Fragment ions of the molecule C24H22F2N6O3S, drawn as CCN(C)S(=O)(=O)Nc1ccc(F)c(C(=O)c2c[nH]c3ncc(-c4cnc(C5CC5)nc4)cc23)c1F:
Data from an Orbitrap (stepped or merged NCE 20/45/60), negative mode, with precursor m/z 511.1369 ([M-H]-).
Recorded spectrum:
high: 126.0155, 388.1000, 389.1079, 511.1350. mid: 107.0172, 127.0233, 320.0926, 368.0939.
